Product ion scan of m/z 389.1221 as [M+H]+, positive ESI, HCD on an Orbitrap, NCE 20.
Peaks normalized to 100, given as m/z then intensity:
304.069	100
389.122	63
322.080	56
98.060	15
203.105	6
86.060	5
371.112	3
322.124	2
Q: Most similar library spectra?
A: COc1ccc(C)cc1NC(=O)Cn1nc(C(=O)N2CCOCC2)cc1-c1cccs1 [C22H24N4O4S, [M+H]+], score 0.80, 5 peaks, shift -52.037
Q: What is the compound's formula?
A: C19H15F3N4O2
Q: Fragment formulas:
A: 371.112 C19H14F3N4O+; 322.080 C15H11F3N3O2+; 304.069 C15H9F3N3O+; 98.060 C5H8NO+; 86.060 C4H8NO+
Q: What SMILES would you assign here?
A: N#Cc1cc(C(=O)Nc2cccc(CN3CCCC3=O)c2)cnc1C(F)(F)F
